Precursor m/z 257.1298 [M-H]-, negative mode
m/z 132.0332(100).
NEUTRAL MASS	258.1368
CANDIDATE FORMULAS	C15H18N2O2 (+1.0 ppm), C10H21F3N2S (-2.6 ppm), C10H19ClN6 (+4.3 ppm), C13H23O3P (-5.4 ppm), C14H23ClO2 (-6.1 ppm); 13 CHNOPSFCl formulas within 10 ppm
FORMULA	C15H18N2O2
PRECURSOR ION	C15H17N2O2-
RDBE	8
GROUPS	phenol; benzene ring
SMILES	Oc1ccc(-c2noc(CCC3CCCC3)n2)cc1
INSTRUMENT	Bruker timsTOF Pro 2
COLLISION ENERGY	40 eV
CCS	174.3
